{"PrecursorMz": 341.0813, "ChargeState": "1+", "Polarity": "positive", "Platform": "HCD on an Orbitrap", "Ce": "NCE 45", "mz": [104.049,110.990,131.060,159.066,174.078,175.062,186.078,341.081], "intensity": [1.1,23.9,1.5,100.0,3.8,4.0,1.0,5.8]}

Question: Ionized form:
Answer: [M+H]+
Question: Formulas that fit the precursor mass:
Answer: C15H12N6O2S (-0.7 ppm), C9H11F3N6O5 (-0.8 ppm), C11H14F6O5 (-1.5 ppm), C19H13FO5 (-2.0 ppm), C13H21ClO6S (-2.1 ppm); 58 CHNOPSFCl formulas within 5 ppm
Question: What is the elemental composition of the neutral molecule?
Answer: C15H12N6O2S
Question: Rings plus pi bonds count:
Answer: 13
Question: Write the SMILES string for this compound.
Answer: Cn1nnc2ccc(-c3noc(CNC(=O)c4cccs4)n3)cc21
Question: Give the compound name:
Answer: N-{[3-(1-methyl-1H-1,2,3-benzotriazol-6-yl)-1,2,4-oxadiazol-5-yl]methyl}thiophene-2-carboxamide
